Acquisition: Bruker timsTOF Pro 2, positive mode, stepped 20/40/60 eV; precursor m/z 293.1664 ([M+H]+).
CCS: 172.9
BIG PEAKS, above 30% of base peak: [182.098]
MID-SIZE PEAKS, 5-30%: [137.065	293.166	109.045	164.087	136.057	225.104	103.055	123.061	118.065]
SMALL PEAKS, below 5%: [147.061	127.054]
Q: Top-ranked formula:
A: C16H21FN2O2
Q: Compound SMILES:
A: O=C(NC1CCCC1)N1CCOC(c2ccc(F)cc2)C1
